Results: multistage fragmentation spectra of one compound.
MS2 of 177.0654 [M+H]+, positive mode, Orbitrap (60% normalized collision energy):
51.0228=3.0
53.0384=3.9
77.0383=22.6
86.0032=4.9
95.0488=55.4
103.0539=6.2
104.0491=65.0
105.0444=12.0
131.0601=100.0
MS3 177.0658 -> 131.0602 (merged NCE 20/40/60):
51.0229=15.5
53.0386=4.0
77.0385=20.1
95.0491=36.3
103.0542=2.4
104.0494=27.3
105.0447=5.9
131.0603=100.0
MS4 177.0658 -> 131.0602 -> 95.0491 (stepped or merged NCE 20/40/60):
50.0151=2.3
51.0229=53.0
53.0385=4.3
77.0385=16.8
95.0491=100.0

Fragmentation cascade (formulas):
C9H9N2O2+ -(CH2O2)-> C8H7N2+
Candidate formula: C9H8N2O2. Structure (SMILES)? O=C(O)Cc1[nH]nc2ccccc12. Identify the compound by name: 2-(1H-indazol-3-yl)acetic acid.
